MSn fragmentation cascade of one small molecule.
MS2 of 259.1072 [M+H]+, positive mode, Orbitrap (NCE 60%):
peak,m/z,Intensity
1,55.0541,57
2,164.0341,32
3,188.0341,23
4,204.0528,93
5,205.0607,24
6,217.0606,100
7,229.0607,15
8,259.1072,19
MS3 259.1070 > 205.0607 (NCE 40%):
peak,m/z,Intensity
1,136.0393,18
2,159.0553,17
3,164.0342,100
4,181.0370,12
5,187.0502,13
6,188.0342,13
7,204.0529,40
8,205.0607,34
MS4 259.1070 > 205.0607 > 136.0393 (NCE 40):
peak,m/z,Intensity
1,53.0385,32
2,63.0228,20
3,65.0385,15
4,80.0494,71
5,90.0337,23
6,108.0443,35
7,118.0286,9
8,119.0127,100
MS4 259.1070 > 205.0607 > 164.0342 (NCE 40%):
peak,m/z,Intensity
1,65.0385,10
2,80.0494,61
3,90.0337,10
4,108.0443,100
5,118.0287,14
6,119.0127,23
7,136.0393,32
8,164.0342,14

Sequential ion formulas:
C14H15N2O3+ -(C4H6)-> C10H9N2O3+ -(C2H3N)-> C8H6NO3+
- Deduce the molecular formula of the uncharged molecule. C14H14N2O3
- Can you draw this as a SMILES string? O=C(O)c1ccc2c(=O)n3c(nc2c1)CCCCC3
